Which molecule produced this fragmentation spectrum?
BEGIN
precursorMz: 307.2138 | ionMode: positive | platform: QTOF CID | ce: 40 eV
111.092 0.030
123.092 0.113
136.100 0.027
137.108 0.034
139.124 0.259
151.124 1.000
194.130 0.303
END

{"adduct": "[M+H]+", "formula": "C16H26N4O2", "smiles": "CCc1nn(C)c(CC)c1CNC(=O)NC1CC2CCC1O2"}
